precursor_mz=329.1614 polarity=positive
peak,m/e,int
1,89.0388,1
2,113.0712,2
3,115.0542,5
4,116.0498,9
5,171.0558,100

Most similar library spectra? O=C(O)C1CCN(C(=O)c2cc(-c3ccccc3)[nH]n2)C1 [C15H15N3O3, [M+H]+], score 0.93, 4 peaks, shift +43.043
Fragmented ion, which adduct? [M+H]+
Exact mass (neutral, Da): 328.1535
Assigned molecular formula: C17H20N4O3
Key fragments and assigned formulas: 171.0558 C10H7N2O+
Equivalents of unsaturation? 10
Propose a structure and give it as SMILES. CCOC(=O)N1CCN(C(=O)c2cc(-c3ccccc3)[nH]n2)CC1
Instrument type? Bruker timsTOF Pro 2
Collision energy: 40 eV
Collision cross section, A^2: 185.2
